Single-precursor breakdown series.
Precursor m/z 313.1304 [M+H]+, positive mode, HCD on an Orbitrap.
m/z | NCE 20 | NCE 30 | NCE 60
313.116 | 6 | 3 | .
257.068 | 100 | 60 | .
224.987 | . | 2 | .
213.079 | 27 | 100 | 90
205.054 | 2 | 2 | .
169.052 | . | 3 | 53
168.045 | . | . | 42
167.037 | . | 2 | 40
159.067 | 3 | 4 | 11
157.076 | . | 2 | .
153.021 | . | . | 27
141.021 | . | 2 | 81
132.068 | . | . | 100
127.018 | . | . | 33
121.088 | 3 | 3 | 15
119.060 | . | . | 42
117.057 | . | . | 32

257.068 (C11H14ClN2O3+) rules the low-energy spectrum, and 132.068 (C8H8N2+) rules the high-energy one.
FRAGMENTS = 257.068 C11H14ClN2O3+, 213.079 C10H14ClN2O+, 169.052 C8H10ClN2+, 167.037 C8H8ClN2+, 153.021 C7H6ClN2+, 141.021 C6H6ClN2+, 132.068 C8H8N2+, 119.060 C7H7N2+
FORMULA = C15H21ClN2O3
SMILES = CC(C)(C)OC(=O)Nc1ccc(Cl)cc1N1CCOCC1
